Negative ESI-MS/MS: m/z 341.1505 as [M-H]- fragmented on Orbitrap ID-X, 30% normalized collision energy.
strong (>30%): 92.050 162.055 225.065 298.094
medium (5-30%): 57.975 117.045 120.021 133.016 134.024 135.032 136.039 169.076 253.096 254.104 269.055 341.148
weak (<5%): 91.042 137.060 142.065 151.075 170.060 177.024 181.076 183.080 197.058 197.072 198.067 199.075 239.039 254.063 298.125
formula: C19H22N2O4
groups: carboxylic acid, aniline nitrogen, benzene ring
smiles: CCOc1cc(C=NNc2ccccc2C(=O)O)ccc1OC(C)C
